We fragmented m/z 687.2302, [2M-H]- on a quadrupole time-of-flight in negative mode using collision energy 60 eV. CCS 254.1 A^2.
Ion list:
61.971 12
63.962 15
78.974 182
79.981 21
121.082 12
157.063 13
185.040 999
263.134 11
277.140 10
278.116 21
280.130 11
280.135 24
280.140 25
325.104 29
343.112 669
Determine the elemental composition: C18H20N2O3S
Major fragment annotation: 343.112 C18H19N2O3S-, 78.974 HNO2S-
Groups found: amide, sulfonamide, benzene ring
Structure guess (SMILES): NS(=O)(=O)Cc1cccc(NC(=O)CC2CCc3ccccc32)c1
